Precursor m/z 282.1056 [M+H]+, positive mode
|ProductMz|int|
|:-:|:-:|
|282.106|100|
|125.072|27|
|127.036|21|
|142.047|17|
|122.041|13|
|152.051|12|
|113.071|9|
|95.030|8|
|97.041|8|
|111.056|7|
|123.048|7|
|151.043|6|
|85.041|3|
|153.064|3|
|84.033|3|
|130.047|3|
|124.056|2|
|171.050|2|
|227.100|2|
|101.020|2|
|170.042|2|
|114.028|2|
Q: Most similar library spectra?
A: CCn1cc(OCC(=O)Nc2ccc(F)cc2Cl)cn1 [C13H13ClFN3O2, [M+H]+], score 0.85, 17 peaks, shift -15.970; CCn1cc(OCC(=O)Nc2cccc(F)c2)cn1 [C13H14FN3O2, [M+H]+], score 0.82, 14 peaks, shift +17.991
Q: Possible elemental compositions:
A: C15H17ClFNO (+0.2 ppm), C13H13F2N3O2 (+2.6 ppm), C12H18ClF2NO2 (-3.9 ppm), C15H20ClNS (-7.7 ppm), C8H16FN5O3S (+9.0 ppm); 22 CHNOPSFCl formulas within 10 ppm
Q: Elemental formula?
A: C13H13F2N3O2
Q: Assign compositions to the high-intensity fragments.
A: 142.047 C7H6F2N+, 122.041 C7H5FN+, 113.071 C5H9N2O+
Q: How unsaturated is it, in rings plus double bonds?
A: 8
Q: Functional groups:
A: amide, benzene ring, pyrazole, aryl fluoride
Q: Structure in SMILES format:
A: CCn1cc(OCC(=O)Nc2ccc(F)cc2F)cn1
Q: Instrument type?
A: Bruker timsTOF Pro 2
Q: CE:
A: stepped 20/40/60 eV
Q: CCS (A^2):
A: 166.9
